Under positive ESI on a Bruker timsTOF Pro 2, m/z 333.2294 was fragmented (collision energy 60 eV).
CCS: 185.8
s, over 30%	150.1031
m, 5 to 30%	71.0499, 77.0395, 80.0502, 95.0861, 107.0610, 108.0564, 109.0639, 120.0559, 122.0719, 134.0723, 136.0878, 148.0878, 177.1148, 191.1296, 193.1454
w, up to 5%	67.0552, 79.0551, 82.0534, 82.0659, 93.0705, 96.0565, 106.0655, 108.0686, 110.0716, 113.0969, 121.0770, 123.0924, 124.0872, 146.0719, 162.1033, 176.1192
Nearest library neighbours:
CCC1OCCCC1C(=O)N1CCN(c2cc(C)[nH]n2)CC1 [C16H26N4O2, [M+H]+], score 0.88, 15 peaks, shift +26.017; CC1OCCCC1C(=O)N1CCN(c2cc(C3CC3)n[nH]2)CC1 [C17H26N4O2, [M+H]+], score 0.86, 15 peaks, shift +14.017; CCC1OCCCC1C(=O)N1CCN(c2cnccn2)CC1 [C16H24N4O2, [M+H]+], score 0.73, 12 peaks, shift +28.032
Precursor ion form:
[M+H]+
Neutral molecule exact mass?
332.2212
Formula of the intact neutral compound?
C18H28N4O2
Formula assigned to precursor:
C18H29N4O2+
Q: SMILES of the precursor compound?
CCC1OCCCC1C(=O)N1CCN(c2cc(C3CC3)n[nH]2)CC1
Compound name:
1-(3-cyclopropyl-1H-pyrazol-5-yl)-4-(2-ethyloxane-3-carbonyl)piperazine
